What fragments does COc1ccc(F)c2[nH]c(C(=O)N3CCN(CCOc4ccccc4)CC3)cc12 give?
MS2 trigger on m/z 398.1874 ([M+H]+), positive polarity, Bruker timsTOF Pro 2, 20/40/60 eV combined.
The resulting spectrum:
mass/charge	intensity (%)	assignment
84.081	3	C5H10N+
85.077	2	C4H9N2+
113.108	11	C6H13N2+
121.066	2
137.041	17
164.052	25	C9H7FNO+
164.108	4
192.047	34	C10H7FNO2+
207.150	100
233.129	3
355.146	2	C20H20FN2O3+
398.188	76	C22H25FN3O3+
CCS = 206.2
